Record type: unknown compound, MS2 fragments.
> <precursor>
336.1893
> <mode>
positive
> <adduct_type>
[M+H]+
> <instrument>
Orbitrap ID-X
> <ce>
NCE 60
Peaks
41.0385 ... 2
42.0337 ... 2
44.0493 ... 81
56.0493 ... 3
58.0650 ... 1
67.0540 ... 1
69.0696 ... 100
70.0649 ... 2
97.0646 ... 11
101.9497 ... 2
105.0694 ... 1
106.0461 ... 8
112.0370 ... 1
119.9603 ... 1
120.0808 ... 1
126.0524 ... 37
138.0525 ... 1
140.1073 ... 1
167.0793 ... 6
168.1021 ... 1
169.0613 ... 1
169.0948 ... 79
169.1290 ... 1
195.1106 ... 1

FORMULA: C15H24F3N3O2
RDBE: 4
GROUPS: amide, tertiary amine, piperazine, trifluoromethyl
SMILES: CC(NC(=O)C1CCCC1)C(=O)N1CCN(CC(F)(F)F)CC1
